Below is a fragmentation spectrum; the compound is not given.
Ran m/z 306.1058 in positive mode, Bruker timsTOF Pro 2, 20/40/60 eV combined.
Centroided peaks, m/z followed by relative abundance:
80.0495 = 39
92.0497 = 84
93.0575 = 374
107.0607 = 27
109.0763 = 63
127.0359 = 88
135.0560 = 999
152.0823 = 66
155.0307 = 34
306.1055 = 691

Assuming [M+H]+, what neutral mass results? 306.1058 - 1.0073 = 305.0985 Da.
43 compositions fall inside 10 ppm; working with C15H13F2N3O2 (+3.1 ppm; RDBE 10).
Identify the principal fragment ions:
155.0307 C8H5F2O+, loss of C7H9N3O
152.0823 C7H10N3O+, loss of C8H4F2O
127.0359 C7H5F2+, loss of C8H9N3O2
109.0763 C6H9N2+, loss of C9H5F2NO2
93.0575 C6H7N+, loss of C9H7F2N2O2
92.0497 C6H6N+, loss of C9H8F2N2O2
80.0495 C5H6N+, loss of C10H8F2N2O2
Interpreted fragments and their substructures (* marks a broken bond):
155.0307 *C1COc2cc(F)cc(F)c21
152.0823 *NC(=O)NCc1cccnc1
109.0763 *NCc1cccnc1
93.0575 *Cc1cccnc1
Output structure O=C(NCc1cccnc1)NC1COc2cc(F)cc(F)c21, formula C15H13F2N3O2.
